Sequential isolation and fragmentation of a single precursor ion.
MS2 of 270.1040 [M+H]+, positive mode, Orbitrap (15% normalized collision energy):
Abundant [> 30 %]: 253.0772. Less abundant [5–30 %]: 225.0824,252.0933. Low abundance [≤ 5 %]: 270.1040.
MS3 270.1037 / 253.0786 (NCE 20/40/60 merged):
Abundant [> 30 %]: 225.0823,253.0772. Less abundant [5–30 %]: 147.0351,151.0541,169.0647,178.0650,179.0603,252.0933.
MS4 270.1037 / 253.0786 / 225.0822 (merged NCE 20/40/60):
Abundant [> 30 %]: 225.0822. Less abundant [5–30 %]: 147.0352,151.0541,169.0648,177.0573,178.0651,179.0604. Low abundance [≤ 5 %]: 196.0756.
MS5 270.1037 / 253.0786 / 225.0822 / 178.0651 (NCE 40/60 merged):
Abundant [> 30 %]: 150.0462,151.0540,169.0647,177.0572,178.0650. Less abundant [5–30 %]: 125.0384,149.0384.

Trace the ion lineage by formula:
C15H13FN3O+, minus H3N gives C15H10FN2O+, minus CO gives C14H10FN2+, minus CH2FN gives C13H8N+
formula	C15H12FN3O
smiles	NC1N=C(c2ccccc2)c2cccc(F)c2NC1=O
